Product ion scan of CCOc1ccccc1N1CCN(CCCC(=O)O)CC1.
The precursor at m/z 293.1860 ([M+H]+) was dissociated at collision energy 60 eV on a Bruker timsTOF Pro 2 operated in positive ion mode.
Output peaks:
less abundant (5–30 %) at m/z 118.066 [C8H8N+] / 92.050 [C6H6N+] / 77.039 [C6H5+] / 136.076 [C8H10NO+] / 80.050 [C5H6N+].
abundant (> 30 %) at m/z 120.045 [C7H6NO+] / 134.060 [C8H8NO+] / 91.055 [C7H7+].
Collision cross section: 171.2
